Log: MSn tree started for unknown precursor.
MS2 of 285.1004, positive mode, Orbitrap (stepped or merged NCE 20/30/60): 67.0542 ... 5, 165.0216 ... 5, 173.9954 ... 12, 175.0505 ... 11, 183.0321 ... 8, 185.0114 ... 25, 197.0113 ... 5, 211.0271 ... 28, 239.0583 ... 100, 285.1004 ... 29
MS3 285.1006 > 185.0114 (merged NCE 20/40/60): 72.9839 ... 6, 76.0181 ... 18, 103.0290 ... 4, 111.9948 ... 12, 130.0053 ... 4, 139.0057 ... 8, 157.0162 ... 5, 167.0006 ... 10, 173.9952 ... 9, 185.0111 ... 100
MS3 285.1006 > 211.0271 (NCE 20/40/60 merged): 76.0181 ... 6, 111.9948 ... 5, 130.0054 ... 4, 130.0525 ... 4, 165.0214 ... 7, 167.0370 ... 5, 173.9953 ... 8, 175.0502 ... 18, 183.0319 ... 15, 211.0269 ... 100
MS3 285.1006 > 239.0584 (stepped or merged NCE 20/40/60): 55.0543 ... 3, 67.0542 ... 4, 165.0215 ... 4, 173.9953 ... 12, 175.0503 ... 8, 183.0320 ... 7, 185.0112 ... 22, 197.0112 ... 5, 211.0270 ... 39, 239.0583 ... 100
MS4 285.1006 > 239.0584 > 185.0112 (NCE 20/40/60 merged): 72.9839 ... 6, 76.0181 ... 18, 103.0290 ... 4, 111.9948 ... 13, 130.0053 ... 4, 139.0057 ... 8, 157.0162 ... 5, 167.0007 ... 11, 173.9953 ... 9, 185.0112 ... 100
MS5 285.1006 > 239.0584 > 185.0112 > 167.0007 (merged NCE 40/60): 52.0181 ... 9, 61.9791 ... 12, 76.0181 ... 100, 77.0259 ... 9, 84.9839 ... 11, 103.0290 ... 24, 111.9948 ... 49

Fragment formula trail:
C13H18ClN2O3+ -(C6H12O)-> C7H6ClN2O2+
C13H18ClN2O3+ -(C4H10O)-> C9H8ClN2O2+
C13H18ClN2O3+ -(C2H6O)-> C11H12ClN2O2+ -(C4H6)-> C7H6ClN2O2+ -(H2O)-> C7H4ClN2O+
Q: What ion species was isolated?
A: [M+H]+
Q: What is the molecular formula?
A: C13H17ClN2O3
Q: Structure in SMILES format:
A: CCOC1CCCN(c2ncc(C(=O)O)cc2Cl)C1
